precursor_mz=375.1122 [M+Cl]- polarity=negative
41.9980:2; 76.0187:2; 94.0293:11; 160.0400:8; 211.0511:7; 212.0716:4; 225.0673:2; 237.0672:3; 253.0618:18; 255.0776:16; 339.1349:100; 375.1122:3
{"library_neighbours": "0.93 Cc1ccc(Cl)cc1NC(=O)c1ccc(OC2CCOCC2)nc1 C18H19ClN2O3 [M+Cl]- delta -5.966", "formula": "C19H20N2O4", "fragments": "339.1349 C19H19N2O4-; 255.0776 C14H11N2O3-; 253.0618 C14H9N2O3-; 211.0511 C12H7N2O2-; 160.0400 C9H6NO2-; 94.0293 C5H4NO-", "diagnostic_ions": "41.9980 = cyanate", "smiles": "O=C(C)c1cccc(NC(=O)c2ccc(OC3CCOCC3)nc2)c1", "name": "N-(3-acetylphenyl)-6-(oxan-4-yloxy)pyridine-3-carboxamide", "instrument": "Orbitrap ID-X", "collision_energy": "stepped or merged NCE 15/20/60"}
